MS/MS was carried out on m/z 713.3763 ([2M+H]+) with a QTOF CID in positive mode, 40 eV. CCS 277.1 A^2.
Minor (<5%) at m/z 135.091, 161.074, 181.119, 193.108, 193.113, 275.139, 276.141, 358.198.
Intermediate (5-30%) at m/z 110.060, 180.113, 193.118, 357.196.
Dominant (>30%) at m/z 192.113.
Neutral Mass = 356.1848
Formula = C19H24N4O3
Fragments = 192.113 C10H14N3O+, 180.113 C9H14N3O+, 110.060 C6H8NO+
Smiles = Cc1ccc(OCC(=O)NCC2CC(=O)N(C)C2c2cnn(C)c2)cc1
